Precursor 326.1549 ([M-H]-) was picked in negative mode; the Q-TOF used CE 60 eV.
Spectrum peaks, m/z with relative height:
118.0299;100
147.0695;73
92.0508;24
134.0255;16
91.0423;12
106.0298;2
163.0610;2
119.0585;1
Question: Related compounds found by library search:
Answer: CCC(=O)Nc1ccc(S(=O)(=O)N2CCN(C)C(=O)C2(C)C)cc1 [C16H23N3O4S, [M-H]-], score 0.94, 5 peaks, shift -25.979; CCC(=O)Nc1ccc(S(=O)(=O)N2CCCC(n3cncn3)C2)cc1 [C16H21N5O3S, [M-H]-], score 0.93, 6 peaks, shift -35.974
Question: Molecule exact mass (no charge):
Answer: 327.1617
Question: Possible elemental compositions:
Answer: C15H22F5NO (+0.1 ppm), C15H25N3O3S (+1.6 ppm), C15H28ClF2NS (+6.9 ppm); 35 CHNOPSFCl formulas within 10 ppm
Question: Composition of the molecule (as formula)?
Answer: C15H25N3O3S
Question: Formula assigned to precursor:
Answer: C15H24N3O3S-
Question: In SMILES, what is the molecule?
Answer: CCN(CC)CCNS(=O)(=O)c1ccc(NC(=O)CC)cc1
